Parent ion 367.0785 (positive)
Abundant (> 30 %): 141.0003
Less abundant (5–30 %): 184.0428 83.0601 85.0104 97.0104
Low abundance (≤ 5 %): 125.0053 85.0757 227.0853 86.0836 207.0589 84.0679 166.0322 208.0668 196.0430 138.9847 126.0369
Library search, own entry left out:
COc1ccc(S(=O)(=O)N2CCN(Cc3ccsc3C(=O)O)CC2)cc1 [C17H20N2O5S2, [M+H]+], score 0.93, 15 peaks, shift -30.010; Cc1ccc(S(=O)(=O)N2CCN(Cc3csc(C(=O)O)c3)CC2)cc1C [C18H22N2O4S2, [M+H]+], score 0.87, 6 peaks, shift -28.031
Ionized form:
[M+H]+
Best-fit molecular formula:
C16H18N2O4S2
Exercise: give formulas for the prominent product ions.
184.0428 C8H10NO2S+; 141.0003 C6H5O2S+; 83.0601 C4H7N2+
Which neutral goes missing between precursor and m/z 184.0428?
C8H9NO2S
Key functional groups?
carboxylic acid; tertiary amine; sulfonamide; benzene ring; piperazine; thiophene
Structure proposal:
O=C(O)c1sccc1CN1CCN(S(=O)(=O)c2ccccc2)CC1
MS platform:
Orbitrap ID-X
Which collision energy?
45% (normalized)
